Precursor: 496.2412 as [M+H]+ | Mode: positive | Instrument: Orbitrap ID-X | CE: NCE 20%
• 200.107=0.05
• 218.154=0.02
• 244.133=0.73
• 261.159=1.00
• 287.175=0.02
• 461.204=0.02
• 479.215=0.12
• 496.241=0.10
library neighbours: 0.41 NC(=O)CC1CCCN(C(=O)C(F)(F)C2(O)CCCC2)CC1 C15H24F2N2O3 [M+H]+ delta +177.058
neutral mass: 495.2345
formula: C25H32F3N3O4
precursor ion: C25H33F3N3O4+
class: Indoles and derivatives / Indolecarboxylic acids and derivatives
smiles: CC(Cc1cc2c(c(C(N)=O)c1)N(CCCO)CC2)NCCOc1ccccc1OCC(F)(F)F
name: Silodosin
